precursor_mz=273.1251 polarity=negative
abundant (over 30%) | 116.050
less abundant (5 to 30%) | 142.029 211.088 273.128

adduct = [M-H]-
neutral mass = 274.1317
formula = C15H18N2O3
precursor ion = C15H17N2O3-
fragments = 211.088 C13H11N2O-, 142.029 C9H4NO-, 116.050 C8H6N-
rdbe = 8
smiles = COC1CC(CO)N(C(=O)Cc2ccc(C#N)cc2)C1
instrument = Bruker timsTOF Pro 2
collision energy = stepped 20/40/60 eV
ccs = 177.2
